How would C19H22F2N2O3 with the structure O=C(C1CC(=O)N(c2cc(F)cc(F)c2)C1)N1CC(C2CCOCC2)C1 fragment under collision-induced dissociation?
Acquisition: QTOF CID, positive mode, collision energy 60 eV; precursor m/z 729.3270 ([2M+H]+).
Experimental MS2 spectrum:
+++ (>30%):
142.0466, 224.1278
++ (5-30%):
95.0859, 107.0857, 125.0956, 196.1349, 224.0510, 365.1669
+ (<5%):
100.0391
